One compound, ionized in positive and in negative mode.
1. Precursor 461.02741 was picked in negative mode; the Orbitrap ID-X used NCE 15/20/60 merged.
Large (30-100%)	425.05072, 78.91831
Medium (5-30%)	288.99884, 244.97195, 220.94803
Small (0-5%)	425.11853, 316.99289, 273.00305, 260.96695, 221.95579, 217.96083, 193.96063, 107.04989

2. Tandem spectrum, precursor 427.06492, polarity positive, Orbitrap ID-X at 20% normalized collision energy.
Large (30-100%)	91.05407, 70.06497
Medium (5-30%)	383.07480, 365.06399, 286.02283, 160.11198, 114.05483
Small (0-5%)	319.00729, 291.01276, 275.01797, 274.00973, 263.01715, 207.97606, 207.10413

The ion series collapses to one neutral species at 426.0580 from 461.02741 as [M+Cl]-, 426.0576 from 427.06492 as [M+H]+.
1. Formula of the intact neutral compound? C21H19BrN2O3
2. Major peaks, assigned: from the [M+Cl]- precursor, 425.05072 C21H18BrN2O3-, 288.99884 C13H10BrN2O-, 244.97195 C11H6BrN2-, 217.96083 C10H5BrN-, 78.91831 Br-
3. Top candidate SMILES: O=C(c1c[nH]c2ccc(Br)cc12)C1CCCN1C(=O)OCc1ccccc1
4. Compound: benzyl 2-(5-bromo-1H-indole-3-carbonyl)pyrrolidine-1-carboxylate
